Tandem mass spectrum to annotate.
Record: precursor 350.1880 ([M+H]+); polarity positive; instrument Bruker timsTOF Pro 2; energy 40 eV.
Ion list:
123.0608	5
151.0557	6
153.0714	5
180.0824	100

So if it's [M+H]+, the molecule itself is 350.1880 - 1.0073 = 349.1807 Da.
39 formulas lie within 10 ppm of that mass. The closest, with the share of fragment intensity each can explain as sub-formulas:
C18H24FN3O3 +1.6 ppm, 100%
C10H23N9O5 -4.3 ppm, 100%
C16H21F2N7 -5.5 ppm, 100%
C11H21F2N9O2 +6.0 ppm, 100%
C16H23F4N3O +8.6 ppm, 100%
Tie-break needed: C18H24FN3O3 = C10H23N9O5 on fragment coverage. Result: C18H24FN3O3 (+1.6 ppm, RDBE 8).
Interpretation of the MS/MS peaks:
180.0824 C10H11FNO+, loss of C8H14N2O2
153.0714 C9H10FO+, loss of C9H15N3O2
151.0557 C9H8FO+, loss of C9H17N3O2
123.0608 C8H8F+, loss of C10H17N3O3
Proposed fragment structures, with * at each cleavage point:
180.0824 *CN1CCOc2cccc(F)c2C1
153.0714 *CCOc1cccc(F)c1C*
151.0557 *CCOc1cccc(F)c1C*
Record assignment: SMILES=CC(=O)NC1CCCN(C(=O)CN2CCOc3cccc(F)c3C2)C1; formula=C18H24FN3O3
